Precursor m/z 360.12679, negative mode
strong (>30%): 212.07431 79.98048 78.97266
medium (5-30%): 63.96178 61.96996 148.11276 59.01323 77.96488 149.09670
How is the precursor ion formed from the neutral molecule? [M-H]-
Which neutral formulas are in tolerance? C14H24ClN5O2S (+0.4 ppm), C19H23NO4S (-2.0 ppm), C12H26ClFN3O4P (+2.0 ppm), C12H20FN7O3S (+2.3 ppm); 42 CHNOPSFCl formulas within 5 ppm
What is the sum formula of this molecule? C19H23NO4S
Peaks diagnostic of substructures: 59.01323 = acetate or sugar cross-ring ion
Which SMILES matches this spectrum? c1c(CC)ccc(CC)c1S(=O)(=O)NC(CC(=O)O)c1ccccc1
Instrument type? Orbitrap ID-X
Collision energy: 60% (normalized)
